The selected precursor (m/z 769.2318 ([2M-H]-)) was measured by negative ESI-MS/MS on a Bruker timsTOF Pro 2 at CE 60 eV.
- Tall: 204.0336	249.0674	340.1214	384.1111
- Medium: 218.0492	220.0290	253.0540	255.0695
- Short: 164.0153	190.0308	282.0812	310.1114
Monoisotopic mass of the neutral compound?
385.1193
Formula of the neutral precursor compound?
C20H20ClN3O3
Precursor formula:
C40H39Cl2N6O6-
Interpreted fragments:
340.1214 C19H19ClN3O-, 218.0492 C11H9ClN3-, 204.0336 C10H7ClN3-
Structure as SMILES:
O=C(O)C1COCCN1Cc1nc2cc(Cl)ccc2n1Cc1ccccc1
